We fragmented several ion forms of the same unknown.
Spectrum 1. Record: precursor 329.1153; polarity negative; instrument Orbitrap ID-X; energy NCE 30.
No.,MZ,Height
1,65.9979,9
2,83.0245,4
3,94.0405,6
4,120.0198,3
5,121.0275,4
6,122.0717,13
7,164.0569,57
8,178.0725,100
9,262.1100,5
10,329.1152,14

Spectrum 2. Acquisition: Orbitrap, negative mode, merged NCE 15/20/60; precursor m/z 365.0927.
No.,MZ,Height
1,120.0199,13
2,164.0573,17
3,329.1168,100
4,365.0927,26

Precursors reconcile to 330.1226 from 329.1153 as [M-H]-, 330.1233 from 365.0927 as [M+Cl]-.
1. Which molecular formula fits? C15H15FN6O2
2. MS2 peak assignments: from the [M-H]- precursor, 178.0725 C7H8N5O-, 164.0569 C6H6N5O-
3. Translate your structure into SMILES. CCn1nnc2c(=O)n(CC(=O)NCc3ccc(F)cc3)cnc21
